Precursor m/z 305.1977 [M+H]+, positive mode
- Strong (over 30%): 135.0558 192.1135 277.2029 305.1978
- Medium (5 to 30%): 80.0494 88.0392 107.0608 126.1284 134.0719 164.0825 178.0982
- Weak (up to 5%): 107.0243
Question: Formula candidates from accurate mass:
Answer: C16H24N4O2 (+1.6 ppm), C14H29N2O3P (-3.8 ppm), C14H23F3N4 (+9.7 ppm); 12 CHNOPSFCl formulas within 10 ppm
Question: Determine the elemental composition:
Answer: C16H24N4O2
Question: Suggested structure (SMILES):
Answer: CC(C)CC1C(=O)NCCCN1C(=O)c1c[nH]c(C2CC2)n1
Question: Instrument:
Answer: Bruker timsTOF Pro 2
Question: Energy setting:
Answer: stepped 20/40/60 eV
Question: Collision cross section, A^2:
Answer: 172.5
